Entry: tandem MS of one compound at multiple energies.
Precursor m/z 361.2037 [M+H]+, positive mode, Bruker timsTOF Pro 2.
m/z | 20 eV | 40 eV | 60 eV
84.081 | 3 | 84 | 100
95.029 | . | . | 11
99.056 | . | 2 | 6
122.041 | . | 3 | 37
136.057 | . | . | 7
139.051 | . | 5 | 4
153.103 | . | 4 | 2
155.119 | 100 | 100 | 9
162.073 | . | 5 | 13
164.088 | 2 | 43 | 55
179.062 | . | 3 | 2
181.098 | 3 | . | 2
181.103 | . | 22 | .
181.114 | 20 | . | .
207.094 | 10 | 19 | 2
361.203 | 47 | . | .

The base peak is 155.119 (C8H15N2O+) when the collision energy is low and 84.081 (C5H10N+) when it is high.
Question: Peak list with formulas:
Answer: 207.094 C11H12FN2O+; 181.114 C10H14FN2+; 164.088 C10H11FN+; 162.073 C10H9FN+; 155.119 C8H15N2O+; 122.041 C7H5FN+; 95.029 C6H4F+; 84.081 C5H10N+
Question: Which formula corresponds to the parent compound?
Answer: C19H25FN4O2
Question: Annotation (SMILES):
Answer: O=C(NC1CCN(c2ccc(F)cc2)C1)NC1CCN(C2CCC2)C1=O
